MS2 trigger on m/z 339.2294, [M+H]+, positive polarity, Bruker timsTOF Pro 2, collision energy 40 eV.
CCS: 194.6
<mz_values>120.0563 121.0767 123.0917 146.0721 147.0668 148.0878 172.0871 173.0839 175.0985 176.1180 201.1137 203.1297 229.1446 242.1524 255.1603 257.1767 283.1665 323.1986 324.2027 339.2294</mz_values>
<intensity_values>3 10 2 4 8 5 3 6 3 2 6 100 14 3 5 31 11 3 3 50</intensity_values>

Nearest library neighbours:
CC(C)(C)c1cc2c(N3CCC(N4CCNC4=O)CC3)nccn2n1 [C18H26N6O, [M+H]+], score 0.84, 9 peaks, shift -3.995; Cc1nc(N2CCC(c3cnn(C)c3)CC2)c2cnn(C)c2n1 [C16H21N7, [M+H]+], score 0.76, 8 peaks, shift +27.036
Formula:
C19H26N6
The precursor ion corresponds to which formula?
C19H27N6+
What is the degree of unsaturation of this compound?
10
Enter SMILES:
C1(c2c[nH]nc2C)CCN(c2nccn3nc(C(C)(C)C)cc23)CC1
